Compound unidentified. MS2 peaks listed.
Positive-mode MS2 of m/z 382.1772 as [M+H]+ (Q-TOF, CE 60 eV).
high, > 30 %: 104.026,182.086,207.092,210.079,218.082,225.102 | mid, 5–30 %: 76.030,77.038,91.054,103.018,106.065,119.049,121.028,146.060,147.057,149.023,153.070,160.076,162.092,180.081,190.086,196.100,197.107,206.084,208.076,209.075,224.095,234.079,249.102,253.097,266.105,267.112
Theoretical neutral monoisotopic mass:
381.1689
Which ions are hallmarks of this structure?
77.038 = phenyl
Give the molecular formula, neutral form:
C21H23N3O4
What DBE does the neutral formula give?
12
Detected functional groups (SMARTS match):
amide; benzene ring; morpholine
Please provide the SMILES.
CC(=O)Nc1cccc(NC(=O)c2ccc(C(=O)N3CCOCC3)cc2)c1C
